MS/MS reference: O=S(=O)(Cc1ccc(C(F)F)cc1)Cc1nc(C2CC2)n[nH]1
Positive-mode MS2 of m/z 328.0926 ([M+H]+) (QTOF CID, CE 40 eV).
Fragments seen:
<peak_mz>68.049 91.054 101.039 121.045 122.072 123.079 135.061 141.051 224.118 244.125 262.116</peak_mz>
<ab>0.04 0.22 0.02 0.03 0.16 0.94 0.02 1.00 0.02 0.05 0.10</ab>
<annotation>"" "C7H7+" "" "C8H6F+" "C6H8N3+" "" "" "C8H7F2+" "" "" ""</annotation>
Collision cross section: 163.7
